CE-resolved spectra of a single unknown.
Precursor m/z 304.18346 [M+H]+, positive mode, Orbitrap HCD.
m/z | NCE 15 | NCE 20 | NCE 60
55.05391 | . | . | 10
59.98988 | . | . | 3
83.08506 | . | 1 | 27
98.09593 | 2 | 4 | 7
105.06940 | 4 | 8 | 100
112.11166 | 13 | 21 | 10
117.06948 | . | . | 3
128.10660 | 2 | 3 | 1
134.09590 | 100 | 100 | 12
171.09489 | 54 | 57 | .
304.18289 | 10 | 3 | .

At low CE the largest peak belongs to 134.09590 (C9H12N+); by high CE, 105.06940 (C8H9+) is largest.
Fragments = 171.09489 C8H15N2S+; 134.09590 C9H12N+; 112.11166 C7H14N+; 105.06940 C8H9+; 83.08506 C6H11+
Formula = C17H25N3S
Smiles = S=C1NCN(CCc2ccccc2)CN1C1CCCCC1
